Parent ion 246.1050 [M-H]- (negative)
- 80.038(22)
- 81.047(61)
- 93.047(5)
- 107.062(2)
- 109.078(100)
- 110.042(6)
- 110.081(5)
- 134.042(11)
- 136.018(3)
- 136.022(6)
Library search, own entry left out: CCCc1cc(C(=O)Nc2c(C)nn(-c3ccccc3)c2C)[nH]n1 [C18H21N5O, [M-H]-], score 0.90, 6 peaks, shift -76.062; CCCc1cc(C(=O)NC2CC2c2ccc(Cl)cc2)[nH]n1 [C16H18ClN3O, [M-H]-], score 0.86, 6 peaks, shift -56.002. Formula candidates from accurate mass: C13H14FN3O (+0.8 ppm), C16H13N3 (+5.4 ppm), C8H14F5N3 (+6.0 ppm); 12 CHNOPSFCl formulas within 10 ppm. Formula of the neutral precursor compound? C13H14FN3O. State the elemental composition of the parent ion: C13H13FN3O-. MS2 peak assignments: 136.022 C7H3FNO-, 110.042 C6H5FN-, 109.078 C6H9N2-, 80.038 C4H4N2-. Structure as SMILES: CCCc1cc(C(=O)Nc2ccc(F)cc2)[nH]n1. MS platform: Bruker timsTOF Pro 2. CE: 40 eV. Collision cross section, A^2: 159.4.
